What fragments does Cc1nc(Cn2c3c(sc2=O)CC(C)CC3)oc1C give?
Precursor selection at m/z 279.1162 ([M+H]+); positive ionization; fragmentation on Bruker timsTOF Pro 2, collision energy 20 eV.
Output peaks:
279.117 560 C14H19N2O2S+
182.064 73 C9H12NOS+
170.064 116 C8H12NOS+
154.069 21 C8H12NS+
110.060 999 C6H8NO+
